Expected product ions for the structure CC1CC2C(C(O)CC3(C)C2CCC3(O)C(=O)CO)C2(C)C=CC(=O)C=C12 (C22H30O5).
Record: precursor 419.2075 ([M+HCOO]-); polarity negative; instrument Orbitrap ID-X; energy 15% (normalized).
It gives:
HIGH [above 30% of base peak]:
343.1900 [C21H27O4-]
MID [5-30%]:
44.9980 373.2007 [C22H29O5-] 419.2061
LOW [below 5%]:
341.1748 [C21H25O4-]
